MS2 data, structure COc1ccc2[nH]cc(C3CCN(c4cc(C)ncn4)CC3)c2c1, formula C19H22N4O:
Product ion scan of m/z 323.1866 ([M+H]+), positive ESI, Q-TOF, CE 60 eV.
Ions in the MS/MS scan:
30-100% | 146.0609 [C9H8NO+],122.0719 [C6H8N3+],148.0877 [C8H10N3+],172.0765 [C11H10NO+],134.0721 [C7H8N3+],94.0531 [C5H6N2+],160.0782 [C10H10NO+]
5-30% | 121.0766 [C7H9N2+],136.0874 [C7H10N3+],174.1004,95.0608 [C5H7N2+],184.0765 [C12H10NO+],93.0454 [C5H5N2+],170.0606 [C11H8NO+],147.0684,156.0815 [C11H10N+],154.0659 [C11H8N+],198.0919 [C13H12NO+],176.1192 [C10H14N3+]
Collision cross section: 183.5
